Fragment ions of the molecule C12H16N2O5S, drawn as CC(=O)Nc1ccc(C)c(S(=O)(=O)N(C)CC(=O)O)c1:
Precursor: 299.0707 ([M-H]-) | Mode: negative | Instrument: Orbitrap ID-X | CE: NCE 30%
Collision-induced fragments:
major at m/z 148.0766, 212.0388.
moderate at m/z 64.9698.
minor at m/z 241.0662.
